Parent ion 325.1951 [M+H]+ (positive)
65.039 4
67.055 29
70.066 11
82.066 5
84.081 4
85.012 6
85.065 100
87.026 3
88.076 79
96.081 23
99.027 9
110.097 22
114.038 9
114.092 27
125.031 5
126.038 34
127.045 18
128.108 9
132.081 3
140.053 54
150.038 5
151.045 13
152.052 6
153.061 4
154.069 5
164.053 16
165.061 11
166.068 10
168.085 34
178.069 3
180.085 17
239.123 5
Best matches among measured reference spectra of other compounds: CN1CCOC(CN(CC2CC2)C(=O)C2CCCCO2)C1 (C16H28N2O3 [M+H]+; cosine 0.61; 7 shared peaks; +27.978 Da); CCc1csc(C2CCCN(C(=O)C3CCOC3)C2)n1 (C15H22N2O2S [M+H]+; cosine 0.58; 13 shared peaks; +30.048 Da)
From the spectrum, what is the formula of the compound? C17H28N2O2S
What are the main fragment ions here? 168.085 C9H14NS+; 140.053 C7H10NS+; 126.038 C6H8NS+; 88.076 C4H10NO+; 85.065 C5H9O+
What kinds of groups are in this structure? tertiary amine; piperidine; thiazole
Candidate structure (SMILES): CCc1csc(C2CCCN(CCOC3CCCCO3)C2)n1
Which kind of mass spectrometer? Bruker timsTOF Pro 2
CE: 60 eV
Collision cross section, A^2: 181.1
